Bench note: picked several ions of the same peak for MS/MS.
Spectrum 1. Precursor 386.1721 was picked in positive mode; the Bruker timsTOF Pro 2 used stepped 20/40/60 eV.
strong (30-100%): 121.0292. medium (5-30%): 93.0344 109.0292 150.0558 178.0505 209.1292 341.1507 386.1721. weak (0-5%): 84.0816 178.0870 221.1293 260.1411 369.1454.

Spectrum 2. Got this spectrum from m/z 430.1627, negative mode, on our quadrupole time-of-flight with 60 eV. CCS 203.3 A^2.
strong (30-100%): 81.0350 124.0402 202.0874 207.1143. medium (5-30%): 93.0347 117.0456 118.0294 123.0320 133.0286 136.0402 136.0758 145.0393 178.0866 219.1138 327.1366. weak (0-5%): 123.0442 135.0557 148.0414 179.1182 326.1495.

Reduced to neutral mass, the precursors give 385.1648 from 386.1721 as [M+H]+; 385.1645 from 430.1627 as [M+HCOO]-.
Formula	C20H23N3O5
Fragments	from the [M+HCOO]- precursor, 327.1366 C18H19N2O4-, 207.1143 C11H15N2O2-, 202.0874 C12H12NO2-, 124.0402 C6H6NO2-, 81.0350 C5H5O-
Smiles	Cc1occc1C(=O)NC1CCN(C(=O)c2ccccc2OCC(N)=O)CC1
